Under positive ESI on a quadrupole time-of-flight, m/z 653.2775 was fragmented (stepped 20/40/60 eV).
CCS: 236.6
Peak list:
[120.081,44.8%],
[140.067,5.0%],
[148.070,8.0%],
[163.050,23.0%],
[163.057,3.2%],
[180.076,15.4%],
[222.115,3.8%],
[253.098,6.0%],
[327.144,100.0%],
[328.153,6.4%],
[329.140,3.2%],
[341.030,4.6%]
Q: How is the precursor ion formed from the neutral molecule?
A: [2M+H]+
Q: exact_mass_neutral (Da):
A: 326.1354
Q: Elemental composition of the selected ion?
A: C30H35F6N8O2+
Q: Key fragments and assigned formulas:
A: 120.081 C8H10N+
Q: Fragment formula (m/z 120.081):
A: C8H10N+
Q: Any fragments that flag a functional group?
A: 120.081 = phenylalanine immonium
Q: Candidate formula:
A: C15H17F3N4O
Q: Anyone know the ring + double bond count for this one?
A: 8
Q: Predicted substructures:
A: amide, primary amine, benzene ring, pyrazole, trifluoromethyl
Q: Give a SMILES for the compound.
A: C(N)(Cc1ccccc1)C(=O)NCc1cn(C)nc1C(F)(F)F
Q: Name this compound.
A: (2S)-2-amino-N-{[1-methyl-3-(trifluoromethyl)-1H-pyrazol-4-yl]methyl}-3-phenylpropanamide
